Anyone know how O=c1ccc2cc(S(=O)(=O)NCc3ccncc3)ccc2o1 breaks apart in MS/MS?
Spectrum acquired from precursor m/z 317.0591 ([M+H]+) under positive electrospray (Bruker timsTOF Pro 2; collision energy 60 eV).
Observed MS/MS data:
        Mass     Relative        label
======================================
     107.061           61      C6H7N2+
      80.050          100       C5H6N+
      79.042           10       C5H5N+
      78.035            3       C5H4N+
